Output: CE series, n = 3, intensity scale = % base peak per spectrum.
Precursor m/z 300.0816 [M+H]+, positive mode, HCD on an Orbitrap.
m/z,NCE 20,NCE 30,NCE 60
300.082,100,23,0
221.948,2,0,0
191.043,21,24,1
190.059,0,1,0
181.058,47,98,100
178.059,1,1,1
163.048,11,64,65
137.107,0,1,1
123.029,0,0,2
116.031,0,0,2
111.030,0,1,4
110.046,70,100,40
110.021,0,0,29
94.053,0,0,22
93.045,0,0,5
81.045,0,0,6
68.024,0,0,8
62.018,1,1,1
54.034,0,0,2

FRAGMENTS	163.048 C6H6F3N2+; 110.046 C3H4N5+
FORMULA	C10H8F3N7O
SMILES	FC(F)(F)Cn1ccc(Cc2nc(-c3ncn[nH]3)no2)n1
